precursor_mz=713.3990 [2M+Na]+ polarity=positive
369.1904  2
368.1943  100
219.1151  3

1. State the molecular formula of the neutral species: C19H27N3O3
2. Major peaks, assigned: 368.1943 C19H27N3NaO3+
3. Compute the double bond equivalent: 8
4. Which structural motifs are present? aniline nitrogen; urea; benzene ring; morpholine; pyrrolidine
5. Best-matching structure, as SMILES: O=C(NCc1ccccc1N1CCOCC1)N1CCC2(CCOC2)C1
6. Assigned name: N-{[2-(morpholin-4-yl)phenyl]methyl}-2-oxa-7-azaspiro[4.4]nonane-7-carboxamide
7. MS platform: Bruker timsTOF Pro 2
8. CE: 60 eV
9. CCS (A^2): 259.6
